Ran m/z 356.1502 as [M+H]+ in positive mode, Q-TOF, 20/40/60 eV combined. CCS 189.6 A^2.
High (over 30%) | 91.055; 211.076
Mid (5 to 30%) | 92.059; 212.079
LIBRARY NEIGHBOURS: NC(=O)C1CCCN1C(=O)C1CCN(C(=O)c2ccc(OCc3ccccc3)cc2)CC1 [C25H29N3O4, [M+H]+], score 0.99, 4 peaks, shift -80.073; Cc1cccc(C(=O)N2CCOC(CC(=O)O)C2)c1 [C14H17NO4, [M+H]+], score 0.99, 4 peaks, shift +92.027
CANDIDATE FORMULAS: C20H21NO5 (+2.7 ppm), C18H26FNOS2 (-3.0 ppm), C17H25NO5S (-6.8 ppm), C10H25N7O3S2 (-8.7 ppm), C24H21NS (+9.7 ppm); 60 CHNOPSFCl formulas within 10 ppm
FORMULA: C20H21NO5
FRAGMENTS: 211.076 C14H11O2+, 91.055 C7H7+
DIAGNOSTIC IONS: 91.055 = benzyl/tropylium
SMILES: c1ccccc1COc1ccc(C(=O)N2CCOCC2CC(=O)O)cc1
